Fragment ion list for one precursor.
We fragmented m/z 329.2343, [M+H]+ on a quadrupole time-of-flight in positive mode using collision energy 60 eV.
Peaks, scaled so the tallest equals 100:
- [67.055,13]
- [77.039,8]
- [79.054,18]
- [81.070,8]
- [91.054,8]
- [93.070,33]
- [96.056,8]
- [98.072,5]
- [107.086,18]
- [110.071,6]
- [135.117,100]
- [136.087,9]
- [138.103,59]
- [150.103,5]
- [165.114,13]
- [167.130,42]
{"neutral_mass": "328.2263", "precursor_ion": "C19H29N4O+", "fragments": "167.130 C8H15N4+; 165.114 C8H13N4+; 138.103 C7H12N3+; 135.117 C10H15+; 107.086 C8H11+; 93.070 C7H9+; 79.054 C6H7+; 67.055 C5H7+", "formula": "C19H28N4O", "rdbe": "8", "groups": "amide; piperidine", "name": "1-(adamantane-2-carbonyl)-3-(5-methyl-1H-1,2,4-triazol-3-yl)piperidine", "smiles": "C1C2CC3CC1C(C(=O)N1CCCC(c4n[nH]c(C)n4)C1)C(C2)C3"}
